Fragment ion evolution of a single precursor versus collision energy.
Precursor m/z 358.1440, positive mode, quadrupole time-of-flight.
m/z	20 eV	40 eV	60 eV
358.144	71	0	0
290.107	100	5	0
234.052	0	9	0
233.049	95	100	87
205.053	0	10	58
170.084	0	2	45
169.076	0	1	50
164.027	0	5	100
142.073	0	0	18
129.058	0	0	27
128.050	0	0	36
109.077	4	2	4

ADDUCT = [M+H]+
FRAGMENTS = 290.107 C15H17ClN3O+; 233.049 C12H10ClN2O+; 205.053 C11H10ClN2+; 170.084 C11H10N2+; 169.076 C11H9N2+; 129.058 C9H7N+; 128.050 C9H6N+
FORMULA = C18H20ClN5O
SMILES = Cc1nn(-c2ccc(C(=O)NCCCn3cccn3)cc2)c(C)c1Cl
